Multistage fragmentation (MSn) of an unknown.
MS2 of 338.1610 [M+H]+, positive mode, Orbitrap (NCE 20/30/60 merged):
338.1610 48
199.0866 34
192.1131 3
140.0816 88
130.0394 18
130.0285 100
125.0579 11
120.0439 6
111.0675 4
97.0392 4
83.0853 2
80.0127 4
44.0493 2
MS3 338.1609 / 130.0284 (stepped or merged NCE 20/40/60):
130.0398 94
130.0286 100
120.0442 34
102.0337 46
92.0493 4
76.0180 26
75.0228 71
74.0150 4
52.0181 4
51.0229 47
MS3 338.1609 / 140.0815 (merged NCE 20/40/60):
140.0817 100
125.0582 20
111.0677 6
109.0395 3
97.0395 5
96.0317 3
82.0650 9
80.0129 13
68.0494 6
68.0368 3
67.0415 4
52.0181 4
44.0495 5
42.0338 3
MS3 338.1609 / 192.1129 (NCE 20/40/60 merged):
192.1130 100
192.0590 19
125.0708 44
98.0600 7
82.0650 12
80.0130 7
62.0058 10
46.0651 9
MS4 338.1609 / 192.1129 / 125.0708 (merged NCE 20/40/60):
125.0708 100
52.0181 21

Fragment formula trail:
C18H20N5O2+, minus C10H16N4O gives C8H4NO+
C18H20N5O2+, minus C12H10N2O gives C6H10N3O+
C18H20N5O2+, minus C8H6N2O gives C10H14N3O+
FORMULA	C18H19N5O2
SMILES	CN(C)c1ccc(OC2CCN(C(=O)c3cccc(C#N)c3)C2)nn1
